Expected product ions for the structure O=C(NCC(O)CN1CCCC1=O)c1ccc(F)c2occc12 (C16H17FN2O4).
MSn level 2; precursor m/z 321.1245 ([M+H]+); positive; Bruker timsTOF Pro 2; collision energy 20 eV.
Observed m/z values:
  (98.0603,13) C5H8NO+
  (124.0764,36)
  (141.1031,14) C7H13N2O+
  (142.0869,8) C7H12NO2+
  (163.0198,68) C9H4FO2+
  (218.0619,14) C12H9FNO2+
  (303.1149,100) C16H16FN2O3+
CCS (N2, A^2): 172.8
